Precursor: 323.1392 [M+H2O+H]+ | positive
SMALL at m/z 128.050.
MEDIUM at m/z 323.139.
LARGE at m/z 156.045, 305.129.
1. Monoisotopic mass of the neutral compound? 304.1199
2. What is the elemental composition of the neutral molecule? C14H16F4N2O
3. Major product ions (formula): 305.129 C14H17F4N2O+, 156.045 C10H6NO+
4. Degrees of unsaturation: 6
5. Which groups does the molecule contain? amide, secondary amine, benzene ring, piperidine, trifluoromethyl, aryl fluoride
6. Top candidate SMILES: CC1NCCCC1NC(=O)c1cc(C(F)(F)F)ccc1F
7. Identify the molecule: 2-fluoro-N-(2-methylpiperidin-3-yl)-5-(trifluoromethyl)benzamide
8. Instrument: Bruker timsTOF Pro 2
9. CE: 20 eV
10. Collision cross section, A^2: 181.5
